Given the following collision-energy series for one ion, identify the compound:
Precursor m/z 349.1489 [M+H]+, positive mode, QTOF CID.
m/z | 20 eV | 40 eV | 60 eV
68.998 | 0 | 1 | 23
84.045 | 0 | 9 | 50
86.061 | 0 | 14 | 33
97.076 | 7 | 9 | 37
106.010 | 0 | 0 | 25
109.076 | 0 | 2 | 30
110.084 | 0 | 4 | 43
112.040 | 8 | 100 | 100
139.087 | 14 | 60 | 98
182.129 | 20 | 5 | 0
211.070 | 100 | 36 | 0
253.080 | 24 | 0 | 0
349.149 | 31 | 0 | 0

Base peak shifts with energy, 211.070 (C7H10F3N2O2+) first, then 112.040 (C5H6NO2+) at the top of the ramp.
fragments	253.080 C9H12F3N2O3+; 211.070 C7H10F3N2O2+; 139.087 C7H11N2O+; 112.040 C5H6NO2+; 110.084 C6H10N2+; 109.076 C6H9N2+; 106.010 C3H2F2NO+; 97.076 C5H9N2+
formula	C14H19F3N4O3
smiles	Cc1n[nH]c(C)c1C1COCCN1C(=O)CC(=O)NCC(F)(F)F
